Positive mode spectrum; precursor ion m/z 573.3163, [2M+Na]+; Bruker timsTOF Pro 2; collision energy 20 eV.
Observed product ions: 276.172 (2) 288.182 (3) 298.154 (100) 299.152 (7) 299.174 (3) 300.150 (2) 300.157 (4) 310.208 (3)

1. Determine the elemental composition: C15H21N3O2
